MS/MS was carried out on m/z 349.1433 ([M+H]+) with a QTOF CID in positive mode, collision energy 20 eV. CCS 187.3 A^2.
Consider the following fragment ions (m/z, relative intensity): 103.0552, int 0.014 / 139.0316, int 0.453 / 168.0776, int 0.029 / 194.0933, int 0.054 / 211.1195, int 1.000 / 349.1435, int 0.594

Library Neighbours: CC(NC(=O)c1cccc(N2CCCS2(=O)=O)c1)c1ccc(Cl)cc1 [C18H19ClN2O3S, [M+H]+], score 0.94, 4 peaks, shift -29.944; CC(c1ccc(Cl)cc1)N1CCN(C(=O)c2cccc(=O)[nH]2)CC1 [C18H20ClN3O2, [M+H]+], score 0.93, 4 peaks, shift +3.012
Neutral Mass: 348.1353
Candidate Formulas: C20H22F2OS (+0.2 ppm), C22H20O4 (-0.4 ppm), C8H23ClFN8O2P (+1.7 ppm), C17H21ClN4O2 (+2.1 ppm), C9H19F3N6O5 (-2.5 ppm); 83 CHNOPSFCl formulas within 10 ppm
Formula: C17H21ClN4O2
Fragments: 211.1195 C9H15N4O2+, 194.0933 C9H12N3O2+, 139.0316 C8H8Cl+
Groups: tertiary amine; benzene ring; piperazine; pyrimidine; aryl chloride
Smiles: CC(c1ccccc1Cl)N1CCN(c2cc(=O)n(C)c(=O)[nH]2)CC1
Name: 6-{4-[1-(2-chlorophenyl)ethyl]piperazin-1-yl}-3-methyl-1,2,3,4-tetrahydropyrimidine-2,4-dione
